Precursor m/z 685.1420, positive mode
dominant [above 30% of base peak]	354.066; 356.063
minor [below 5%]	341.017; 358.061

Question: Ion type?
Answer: [2M+Na]+
Question: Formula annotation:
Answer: C13H18ClN3O3S
Question: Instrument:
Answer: Bruker timsTOF Pro 2
Question: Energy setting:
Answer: 40 eV
Question: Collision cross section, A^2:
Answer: 241.1
